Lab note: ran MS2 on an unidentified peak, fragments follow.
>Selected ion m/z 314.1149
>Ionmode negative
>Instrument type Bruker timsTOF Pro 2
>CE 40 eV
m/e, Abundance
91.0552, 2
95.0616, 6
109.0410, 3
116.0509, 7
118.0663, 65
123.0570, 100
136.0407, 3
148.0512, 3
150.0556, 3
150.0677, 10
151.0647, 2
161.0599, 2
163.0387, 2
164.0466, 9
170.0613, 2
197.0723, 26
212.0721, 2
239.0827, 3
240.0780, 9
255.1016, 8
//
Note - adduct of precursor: [M-H]-
Formula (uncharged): C16H17N3O4
Structure, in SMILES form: Cc1n[nH]c(=O)c(C(=O)NC(Cc2ccccc2)C(=O)O)c1C
